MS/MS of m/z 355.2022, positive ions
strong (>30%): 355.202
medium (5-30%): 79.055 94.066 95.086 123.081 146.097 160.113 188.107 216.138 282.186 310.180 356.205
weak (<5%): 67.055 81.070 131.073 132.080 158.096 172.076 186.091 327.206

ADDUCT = [M+H]+
CANDIDATE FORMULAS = C21H26N2O3 (+1.6 ppm), C13H30N4O5S (+3.5 ppm), C17H30F3O2P (+3.9 ppm), C12H31N6O2PS (-5.0 ppm), C16H35ClN2S2 (+5.4 ppm); 46 CHNOPSFCl formulas within 10 ppm
FORMULA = C21H26N2O3
SMILES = CCC1(c2ccc(NC(=O)C3C4CCCCC43)cc2)CCC(=O)NC1=O
NAME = N-[4-(3-ethyl-2,6-dioxopiperidin-3-yl)phenyl]bicyclo[4.1.0]heptane-7-carboxamide
INSTRUMENT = Bruker timsTOF Pro 2
COLLISION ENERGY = stepped 20/40/60 eV
CCS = 200.3
